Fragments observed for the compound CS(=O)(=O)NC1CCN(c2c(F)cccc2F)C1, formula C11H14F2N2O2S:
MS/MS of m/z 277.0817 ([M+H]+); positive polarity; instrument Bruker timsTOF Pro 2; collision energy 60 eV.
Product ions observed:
s [over 30%]: 140.0312 [C7H4F2N+], 120.0250, 113.0202 [C6H3F2+], 148.0310, 100.0189, 127.0357 [C7H5F2+], 142.0469 [C7H6F2N+]. m [5 to 30%]: 95.0298.
CCS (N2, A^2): 151.9
